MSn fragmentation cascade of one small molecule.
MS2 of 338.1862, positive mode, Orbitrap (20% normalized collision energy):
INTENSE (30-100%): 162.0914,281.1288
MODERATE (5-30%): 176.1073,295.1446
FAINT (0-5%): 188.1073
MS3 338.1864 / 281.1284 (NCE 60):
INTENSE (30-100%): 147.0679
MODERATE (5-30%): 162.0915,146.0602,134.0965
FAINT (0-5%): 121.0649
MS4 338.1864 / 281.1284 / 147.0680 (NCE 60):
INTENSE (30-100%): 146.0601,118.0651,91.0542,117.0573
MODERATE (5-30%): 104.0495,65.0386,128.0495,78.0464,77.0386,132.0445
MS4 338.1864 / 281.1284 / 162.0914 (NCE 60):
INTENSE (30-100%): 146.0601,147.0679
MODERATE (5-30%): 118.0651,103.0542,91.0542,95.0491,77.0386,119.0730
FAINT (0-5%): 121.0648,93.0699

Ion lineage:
C20H24N3O2+, minus C3H7N gives C17H17N2O2+, minus C7H5NO gives C10H12NO+
1. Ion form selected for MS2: [M+H]+
2. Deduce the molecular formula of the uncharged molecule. C20H23N3O2
3. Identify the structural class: Pyrroloindoles
4. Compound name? Phenserine
5. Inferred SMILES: C(=O)(Nc1ccccc1)Oc1ccc2c(c1)C1(C)CCN(C)C1N2C
